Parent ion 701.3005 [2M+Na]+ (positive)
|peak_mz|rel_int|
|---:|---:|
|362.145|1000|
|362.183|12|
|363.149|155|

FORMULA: C17H20F3N3O
PRECURSOR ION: C34H40F6N6NaO2+
INSTRUMENT: Bruker timsTOF Pro 2
COLLISION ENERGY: 20 eV
CCS: 246.1
